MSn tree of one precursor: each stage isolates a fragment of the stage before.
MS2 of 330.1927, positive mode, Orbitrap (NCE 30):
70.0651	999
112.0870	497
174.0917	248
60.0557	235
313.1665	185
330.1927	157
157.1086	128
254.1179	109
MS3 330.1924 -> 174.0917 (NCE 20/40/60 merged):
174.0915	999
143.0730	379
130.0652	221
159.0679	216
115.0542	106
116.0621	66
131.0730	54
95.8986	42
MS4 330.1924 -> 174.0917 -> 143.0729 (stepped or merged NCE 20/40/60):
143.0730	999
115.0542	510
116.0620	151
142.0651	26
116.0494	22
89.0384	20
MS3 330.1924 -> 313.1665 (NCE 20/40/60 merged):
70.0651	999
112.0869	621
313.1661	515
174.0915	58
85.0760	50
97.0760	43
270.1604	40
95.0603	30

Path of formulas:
C17H24N5O2+ -(C6H12N4O)-> C11H12NO+ -(CH3O)-> C10H9N+
C17H24N5O2+ -(H3N)-> C17H21N4O2+
Precursor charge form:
[M+H]+
Elemental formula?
C17H23N5O2
Resolved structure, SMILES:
COc1cc(NC(=O)C(N)CCCN=C(N)N)cc2ccccc12
Name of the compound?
H-Arg-4MbetaNA
